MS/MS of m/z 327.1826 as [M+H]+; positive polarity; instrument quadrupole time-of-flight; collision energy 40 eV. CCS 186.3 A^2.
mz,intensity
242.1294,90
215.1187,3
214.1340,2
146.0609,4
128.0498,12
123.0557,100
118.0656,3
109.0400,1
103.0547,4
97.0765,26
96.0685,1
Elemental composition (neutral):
C18H22N4O2
Give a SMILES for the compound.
Cc1cc(C(=O)NC(Cc2ccccc2)C(=O)NC2CC2)n(C)n1
